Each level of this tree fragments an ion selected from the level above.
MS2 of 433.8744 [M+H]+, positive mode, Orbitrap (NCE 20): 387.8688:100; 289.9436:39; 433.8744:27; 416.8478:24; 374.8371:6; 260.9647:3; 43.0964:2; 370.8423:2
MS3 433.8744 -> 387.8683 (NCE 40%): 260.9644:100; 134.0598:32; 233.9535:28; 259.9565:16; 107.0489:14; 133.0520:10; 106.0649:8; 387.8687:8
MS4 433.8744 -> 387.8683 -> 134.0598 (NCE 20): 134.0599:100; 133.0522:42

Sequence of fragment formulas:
C9H10I2NO3+ -(CH2O2)-> C8H8I2NO+ -(I2)-> C8H8NO+
Anyone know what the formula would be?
C9H9I2NO3
Structural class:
Organic acids and derivatives > Carboxylic acids and derivatives
Metabolite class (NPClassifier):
Amino acids and Peptides > Small peptides
Which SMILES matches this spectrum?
NC(Cc1cc(I)c(O)c(I)c1)C(=O)O
What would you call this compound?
3,5-Diiodo-L-tyrosine
Natural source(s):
Homo sapiens
